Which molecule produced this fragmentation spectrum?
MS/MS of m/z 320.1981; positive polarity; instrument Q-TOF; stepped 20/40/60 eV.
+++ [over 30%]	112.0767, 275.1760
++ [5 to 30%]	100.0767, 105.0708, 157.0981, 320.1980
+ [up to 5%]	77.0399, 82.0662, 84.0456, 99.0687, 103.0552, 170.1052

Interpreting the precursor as [M+H]+ gives M = 320.1981 - 1.0073, i.e. 319.1908 Da.
Candidates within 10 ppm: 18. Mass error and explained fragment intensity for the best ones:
C14H26FN3O4 +0.3 ppm, 93%
C10H25N9OS +1.7 ppm, 99%
C17H25N3O3 +3.9 ppm, 100%
C11H26N7O2P +7.1 ppm, 99%
C10H22FN9O2 +8.7 ppm, 99%
Result: C17H25N3O3 (+3.9 ppm, RDBE 7). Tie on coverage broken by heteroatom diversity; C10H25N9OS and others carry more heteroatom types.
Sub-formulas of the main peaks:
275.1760 C16H23N2O2+, loss of formamide (or NH3 + CO) (CH3NO)
157.0981 C7H13N2O2+, loss of C10H13NO
112.0767 C6H10NO+, loss of C11H16N2O2
105.0708 C8H9+, loss of C9H17N3O3
100.0767 C5H10NO+, loss of C12H16N2O2; methylene-morpholinium
84.0456 C4H6NO+, loss of C13H20N2O2
Substructure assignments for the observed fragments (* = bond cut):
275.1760 *C1C(C)OCCN1CC(=O)N(C)Cc1ccccc1C
157.0981 *CN1CCOC(C)C1C(N)=O
112.0767 *CN1CCOC(C)C1*
105.0708 *Cc1ccccc1C
The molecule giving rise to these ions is Cc1ccccc1CN(C)C(=O)CN1CCOC(C)C1C(N)=O (C17H25N3O3).
